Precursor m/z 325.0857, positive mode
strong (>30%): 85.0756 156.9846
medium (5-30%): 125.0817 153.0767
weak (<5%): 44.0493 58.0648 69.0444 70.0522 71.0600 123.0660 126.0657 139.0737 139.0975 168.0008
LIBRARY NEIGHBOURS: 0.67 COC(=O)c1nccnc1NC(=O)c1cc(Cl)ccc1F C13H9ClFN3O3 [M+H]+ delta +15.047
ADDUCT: [M+H]+
CANDIDATE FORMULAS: C20H14F2S (0.0 ppm), C14H14ClFN4O2 (-1.6 ppm), C17H21ClS2 (+3.4 ppm), C15H9FN6O2 (+4.1 ppm), C7H19ClF2N6S2 (+4.6 ppm); 45 CHNOPSFCl formulas within 5 ppm
FORMULA: C14H14ClFN4O2
SMILES: COc1ncc(NC(=O)c2ccc(F)cc2Cl)c(N(C)C)n1
INSTRUMENT: Orbitrap ID-X
COLLISION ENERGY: 60% (normalized)
